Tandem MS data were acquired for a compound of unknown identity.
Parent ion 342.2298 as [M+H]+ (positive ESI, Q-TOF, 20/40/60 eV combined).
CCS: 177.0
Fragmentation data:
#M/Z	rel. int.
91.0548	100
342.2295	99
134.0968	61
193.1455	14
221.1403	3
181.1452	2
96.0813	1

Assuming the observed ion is [M+H]+, M is 342.2298 - 1.0073 = 341.2225 Da.
Accurate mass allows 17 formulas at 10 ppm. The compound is C19H27N5O (+2.8 ppm, 9 rings plus double bonds).
What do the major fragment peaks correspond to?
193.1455 C10H17N4+, loss of C9H11NO
134.0968 C9H12N+, loss of C10H16N4O
91.0548 C7H7+, loss of C12H21N5O; benzyl/tropylium
Here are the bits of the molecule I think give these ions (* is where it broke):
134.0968 *CN(C)Cc1ccccc1
91.0548 *Cc1ccccc1
Taken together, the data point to n1ncn(CC)c1C1CCN(C(=O)CN(C)Cc2ccccc2)CC1 (C19H27N5O).
